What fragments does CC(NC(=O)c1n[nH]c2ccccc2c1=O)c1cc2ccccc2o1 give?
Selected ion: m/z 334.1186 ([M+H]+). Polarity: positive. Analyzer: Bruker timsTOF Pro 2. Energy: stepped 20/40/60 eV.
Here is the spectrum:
91.0552 7
115.0548 21
117.0707 27
127.0550 3
145.0655 100
173.0355 18
190.0620 27
